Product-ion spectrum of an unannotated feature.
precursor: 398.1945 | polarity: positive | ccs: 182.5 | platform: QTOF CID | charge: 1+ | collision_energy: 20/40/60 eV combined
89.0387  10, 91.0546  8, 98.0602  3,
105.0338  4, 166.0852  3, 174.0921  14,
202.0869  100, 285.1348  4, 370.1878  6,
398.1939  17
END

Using [M+H]+, the arithmetic 398.1945 - 1.0073 gives 397.1872 Da for M.
Tolerance 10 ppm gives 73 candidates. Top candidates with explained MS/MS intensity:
C19H23N7O3 +2.5 ppm, 100%
C17H25F2N7S +3.0 ppm, 100%
C19H31N3O2S2 +3.7 ppm, 100%
Fragment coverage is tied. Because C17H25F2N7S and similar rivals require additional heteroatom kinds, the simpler C19H23N7O3 is chosen (+2.5 ppm; RDBE 12).
Here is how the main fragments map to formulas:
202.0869 C12H12NO2+, loss of C7H12N6O
174.0921 C11H12NO+, loss of C8H12N6O2
105.0338 C7H5O+, loss of C12H19N7O2; benzoyl
91.0546 C7H7+, loss of C12H17N7O3; benzyl/tropylium
89.0387 C7H5+, loss of C12H19N7O3
Putative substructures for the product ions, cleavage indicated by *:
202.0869 *C(=O)c1ccc(CN2CCCC2=O)cc1
174.0921 *c1ccc(CN2CCCC2=O)cc1
105.0338 *C(=O)c1ccc(*)cc1
91.0546 *Cc1ccc(*)cc1
The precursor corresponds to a C19H23N7O3 species with structure O=C(Cn1cnnn1)N1CCN(C(=O)c2ccc(CN3CCCC3=O)cc2)CC1.
